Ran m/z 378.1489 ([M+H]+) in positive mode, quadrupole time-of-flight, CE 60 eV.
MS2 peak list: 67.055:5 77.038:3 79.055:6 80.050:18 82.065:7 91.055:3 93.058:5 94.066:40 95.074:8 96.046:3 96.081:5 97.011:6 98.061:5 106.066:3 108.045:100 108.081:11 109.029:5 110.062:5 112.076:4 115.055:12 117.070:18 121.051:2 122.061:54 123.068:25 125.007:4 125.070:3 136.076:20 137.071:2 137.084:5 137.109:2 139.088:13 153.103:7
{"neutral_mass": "377.1409", "precursor_ion": "C18H24N3O4S+", "fragments": "139.088 C7H11N2O+, 136.076 C8H10NO+, 123.068 C7H9NO+, 122.061 C7H8NO+, 117.070 C9H9+, 108.045 C6H6NO+, 94.066 C6H8N+, 80.050 C5H6N+", "formula": "C18H23N3O4S", "rdbe": "9", "groups": "amide, sulfone, urea, benzene ring", "smiles": "CNC(=O)C1CCS(=O)(=O)C12CN(C(=O)NC1Cc3ccccc3C1)C2"}
